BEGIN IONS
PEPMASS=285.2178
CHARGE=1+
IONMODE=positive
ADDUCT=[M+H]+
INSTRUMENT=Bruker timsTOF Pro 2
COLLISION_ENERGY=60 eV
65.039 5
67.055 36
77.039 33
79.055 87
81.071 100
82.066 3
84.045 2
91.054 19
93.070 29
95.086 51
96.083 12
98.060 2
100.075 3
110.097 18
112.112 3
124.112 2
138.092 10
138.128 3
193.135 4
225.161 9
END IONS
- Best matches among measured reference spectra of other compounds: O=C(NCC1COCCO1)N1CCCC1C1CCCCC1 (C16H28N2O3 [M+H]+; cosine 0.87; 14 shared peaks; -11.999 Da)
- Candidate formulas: C15H28N2O3 (+1.9 ppm), C13H25FN6 (-6.9 ppm), C8H25FN8O2 (+7.3 ppm), C15H28F4 (-7.7 ppm)
- What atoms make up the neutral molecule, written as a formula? C15H28N2O3
- Major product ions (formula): 95.086 C7H11+, 81.071 C6H9+, 79.055 C6H7+, 77.039 C6H5+, 67.055 C5H7+
- Rings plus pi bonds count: 3
- Groups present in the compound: methoxy, urea, piperidine
- Can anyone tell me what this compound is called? 4-cyclobutyl-N-(1,3-dimethoxypropan-2-yl)piperidine-1-carboxamide
- 2D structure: COCC(COC)NC(=O)N1CCC(C2CCC2)CC1
